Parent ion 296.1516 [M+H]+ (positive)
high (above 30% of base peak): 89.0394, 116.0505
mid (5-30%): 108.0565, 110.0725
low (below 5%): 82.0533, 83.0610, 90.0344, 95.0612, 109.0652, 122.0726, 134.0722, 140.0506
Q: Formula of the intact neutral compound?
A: C16H17N5O
Q: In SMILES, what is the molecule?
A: c1cc(C#N)ccc1CNC1CCN(c2cnn(C)c2)C1=O
Q: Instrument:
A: Bruker timsTOF Pro 2
Q: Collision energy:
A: 60 eV
Q: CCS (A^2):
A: 181.7
